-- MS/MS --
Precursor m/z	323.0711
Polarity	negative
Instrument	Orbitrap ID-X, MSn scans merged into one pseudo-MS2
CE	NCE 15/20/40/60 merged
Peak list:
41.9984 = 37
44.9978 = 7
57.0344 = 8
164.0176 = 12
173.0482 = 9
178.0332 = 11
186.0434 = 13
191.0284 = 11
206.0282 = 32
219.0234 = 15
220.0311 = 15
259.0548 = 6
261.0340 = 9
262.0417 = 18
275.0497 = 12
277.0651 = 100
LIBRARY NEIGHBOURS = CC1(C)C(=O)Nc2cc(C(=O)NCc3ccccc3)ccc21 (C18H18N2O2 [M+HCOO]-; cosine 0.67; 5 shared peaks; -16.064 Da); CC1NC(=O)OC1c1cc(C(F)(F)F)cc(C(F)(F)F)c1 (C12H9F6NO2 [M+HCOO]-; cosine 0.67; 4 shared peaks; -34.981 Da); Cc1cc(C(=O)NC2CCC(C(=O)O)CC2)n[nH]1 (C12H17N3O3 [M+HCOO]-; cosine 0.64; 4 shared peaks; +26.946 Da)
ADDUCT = [M+HCOO]-
FORMULA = C13H14N2O3S
RDBE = 8
SMILES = CC1(O)CN(C(=O)c2ccc3c(c2)NC(=O)CS3)C1
